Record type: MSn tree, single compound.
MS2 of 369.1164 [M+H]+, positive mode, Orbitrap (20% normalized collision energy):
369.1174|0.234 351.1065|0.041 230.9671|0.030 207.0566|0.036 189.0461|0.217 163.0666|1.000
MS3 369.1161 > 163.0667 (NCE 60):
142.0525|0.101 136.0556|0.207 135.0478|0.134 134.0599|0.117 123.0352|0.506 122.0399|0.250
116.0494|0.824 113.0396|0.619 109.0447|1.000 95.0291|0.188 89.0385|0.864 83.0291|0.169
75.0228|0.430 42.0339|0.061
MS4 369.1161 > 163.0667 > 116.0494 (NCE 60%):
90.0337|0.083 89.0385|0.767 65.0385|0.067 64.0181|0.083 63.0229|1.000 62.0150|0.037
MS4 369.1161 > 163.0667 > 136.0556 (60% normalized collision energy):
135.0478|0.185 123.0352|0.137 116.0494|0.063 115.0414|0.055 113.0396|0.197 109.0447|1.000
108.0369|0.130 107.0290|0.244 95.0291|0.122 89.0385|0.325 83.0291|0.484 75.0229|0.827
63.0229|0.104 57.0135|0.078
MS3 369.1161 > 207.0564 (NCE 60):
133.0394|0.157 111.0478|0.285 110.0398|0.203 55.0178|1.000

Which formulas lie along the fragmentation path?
C19H15F2N4O2+ -(C10H7FN2O2)-> C9H8FN2+ -(CH2FN)-> C8H6N+
C19H15F2N4O2+ -(C10H7FN2O2)-> C9H8FN2+ -(CHN)-> C8H7FN+
C19H15F2N4O2+ -(C9H7FN2)-> C10H8FN2O2+
formula: C19H14F2N4O2
smiles: C=CC(=O)Nc1cc(NC(=O)c2cnn(-c3ccccc3F)c2)ccc1F
